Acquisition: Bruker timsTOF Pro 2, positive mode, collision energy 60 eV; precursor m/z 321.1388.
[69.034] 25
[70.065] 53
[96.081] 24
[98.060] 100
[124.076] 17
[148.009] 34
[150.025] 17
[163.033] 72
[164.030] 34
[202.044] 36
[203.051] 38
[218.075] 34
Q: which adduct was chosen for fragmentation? [M+H]+
Which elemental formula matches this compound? C15H20N4O2S
Which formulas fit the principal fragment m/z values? 163.033 C8H7N2S+, 98.060 C5H8NO+, 70.065 C4H8N+
Any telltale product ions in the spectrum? 70.065 = pyrrolinium (proline/pyrrolidine immonium)
Output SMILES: CCc1cc2c(NCC(O)CN3CCCC3=O)ncnc2s1
